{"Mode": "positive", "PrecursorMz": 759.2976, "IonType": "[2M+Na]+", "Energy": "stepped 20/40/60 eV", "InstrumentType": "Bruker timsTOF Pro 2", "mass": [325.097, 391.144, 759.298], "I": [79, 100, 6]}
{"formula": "C21H21FN2O3"}
